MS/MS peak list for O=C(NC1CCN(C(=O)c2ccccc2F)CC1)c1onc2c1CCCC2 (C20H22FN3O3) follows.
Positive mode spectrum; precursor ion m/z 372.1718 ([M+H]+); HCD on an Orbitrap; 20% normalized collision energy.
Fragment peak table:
84.0808 49 C5H10N+
123.0241 839 C7H4FO+
206.0978 999 C12H13FNO+
232.1447 60 C13H18N3O+
372.1717 940 C20H23FN3O3+
